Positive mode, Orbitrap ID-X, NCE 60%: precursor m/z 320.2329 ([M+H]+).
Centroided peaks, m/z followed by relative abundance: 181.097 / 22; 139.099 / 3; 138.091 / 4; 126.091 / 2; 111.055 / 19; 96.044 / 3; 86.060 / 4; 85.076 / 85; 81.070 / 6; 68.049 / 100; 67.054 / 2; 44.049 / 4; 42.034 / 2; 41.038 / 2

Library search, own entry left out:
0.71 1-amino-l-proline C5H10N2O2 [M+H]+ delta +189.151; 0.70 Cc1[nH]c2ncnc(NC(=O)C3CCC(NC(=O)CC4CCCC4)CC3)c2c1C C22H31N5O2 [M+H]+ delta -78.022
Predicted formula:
C18H29N3O2
Annotated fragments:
181.097 C9H13N2O2+; 85.076 C4H9N2+; 68.049 C4H6N+
Assigned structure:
C1CCC(C2CC2NC(=O)NCc2oc(CCC)nc2C)CC1
What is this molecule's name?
3-[(1R,2S)-2-cyclohexylcyclopropyl]-1-[(4-methyl-2-propyl-1,3-oxazol-5-yl)methyl]urea
